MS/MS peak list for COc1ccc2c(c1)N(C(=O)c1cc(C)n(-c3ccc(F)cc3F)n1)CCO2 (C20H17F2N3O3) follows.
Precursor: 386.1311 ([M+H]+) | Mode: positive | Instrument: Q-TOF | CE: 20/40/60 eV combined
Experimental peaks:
152.031; 7
166.047; 3
173.051; 2
178.034; 21
221.053; 100
386.132; 12
